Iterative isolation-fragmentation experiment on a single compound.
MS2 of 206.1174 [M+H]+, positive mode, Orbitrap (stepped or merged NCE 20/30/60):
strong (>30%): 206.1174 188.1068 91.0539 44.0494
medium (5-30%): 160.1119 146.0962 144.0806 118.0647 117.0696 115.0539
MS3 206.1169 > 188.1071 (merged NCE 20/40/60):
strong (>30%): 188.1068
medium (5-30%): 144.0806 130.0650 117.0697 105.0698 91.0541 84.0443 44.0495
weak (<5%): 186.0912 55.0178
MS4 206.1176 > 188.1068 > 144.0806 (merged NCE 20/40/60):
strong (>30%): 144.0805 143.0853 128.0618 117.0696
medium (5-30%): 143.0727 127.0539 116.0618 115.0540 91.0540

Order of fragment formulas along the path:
C12H16NO2+ -(H2O)-> C12H14NO+ -(C2H4O)-> C10H10N+
- Which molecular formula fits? C12H15NO2
- Deduced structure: O=C(O)C1CNCC(c2ccccc2)C1
